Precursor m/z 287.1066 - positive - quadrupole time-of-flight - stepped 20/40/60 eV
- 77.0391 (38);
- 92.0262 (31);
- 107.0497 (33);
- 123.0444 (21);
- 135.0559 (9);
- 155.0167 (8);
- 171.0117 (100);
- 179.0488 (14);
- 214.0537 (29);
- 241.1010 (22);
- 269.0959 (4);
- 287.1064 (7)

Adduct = [M+H]+
Formula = C12H18N2O4S
Diagnostic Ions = 77.0391 = phenyl
Smiles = COc1ccc(S(=O)(=O)NC(C)C(=O)N(C)C)cc1
